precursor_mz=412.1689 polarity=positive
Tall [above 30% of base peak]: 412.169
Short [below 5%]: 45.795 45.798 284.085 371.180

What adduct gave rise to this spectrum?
[M+H]+
Which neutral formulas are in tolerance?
C22H25N3O3S (-0.1 ppm), C20H19F2N7O (-0.7 ppm), C10H25F4N9S2 (+1.4 ppm), C22H28ClF2NS (+4.2 ppm); 66 CHNOPSFCl formulas within 5 ppm
Elemental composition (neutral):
C22H25N3O3S
Which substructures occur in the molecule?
methoxy; benzene ring; thiophene; pyrimidine
Structure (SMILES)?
COc1ccc(-c2csc3ncnc(N4CCOCC5(CCOCC5)C4)c23)cc1
Instrument:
Orbitrap ID-X
Energy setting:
NCE 20
